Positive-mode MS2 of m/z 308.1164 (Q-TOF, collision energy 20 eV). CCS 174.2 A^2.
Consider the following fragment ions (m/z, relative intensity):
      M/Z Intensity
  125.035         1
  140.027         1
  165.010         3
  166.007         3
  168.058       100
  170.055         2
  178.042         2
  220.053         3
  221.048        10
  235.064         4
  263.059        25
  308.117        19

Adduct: [M+H]+
Formula: C15H18ClN3O2
Smiles: Cc1cc(CNC(=O)C(c2ccc(Cl)cc2)N(C)C)no1
